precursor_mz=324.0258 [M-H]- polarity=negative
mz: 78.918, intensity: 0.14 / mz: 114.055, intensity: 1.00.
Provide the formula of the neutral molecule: C14H16BrNO3
List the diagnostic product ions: 78.918 = bromide
Which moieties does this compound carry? carboxylic acid; amide; benzene ring; pyrrolidine; aryl bromide
Resolved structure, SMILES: O=C(O)C1CCCN1C(=O)CCc1cccc(Br)c1
Which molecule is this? 1-[3-(3-bromophenyl)propanoyl]pyrrolidine-2-carboxylic acid
Which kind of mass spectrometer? Bruker timsTOF Pro 2
Which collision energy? 40 eV
Collision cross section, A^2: 169.5
